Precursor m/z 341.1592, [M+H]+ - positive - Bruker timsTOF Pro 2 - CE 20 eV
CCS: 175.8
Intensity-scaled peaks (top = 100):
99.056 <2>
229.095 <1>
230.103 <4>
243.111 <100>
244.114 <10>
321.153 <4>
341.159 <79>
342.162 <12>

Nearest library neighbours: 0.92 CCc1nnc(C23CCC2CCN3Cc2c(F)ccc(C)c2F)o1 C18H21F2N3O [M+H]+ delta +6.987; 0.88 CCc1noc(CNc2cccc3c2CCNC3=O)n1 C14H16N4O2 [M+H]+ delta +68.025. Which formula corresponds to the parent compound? C16H19F3N4O. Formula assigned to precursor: C16H20F3N4O+. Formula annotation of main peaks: 321.153 C16H19F2N4O+; 243.111 C12H14F3N2+; 230.103 C11H13F3N2+. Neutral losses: FH (hydrogen fluoride) to 321.153. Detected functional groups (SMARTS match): aniline nitrogen, benzene ring, pyrrolidine, trifluoromethyl. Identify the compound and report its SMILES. CCc1nnc(CNc2cc(C(F)(F)F)ccc2N2CCCC2)o1.
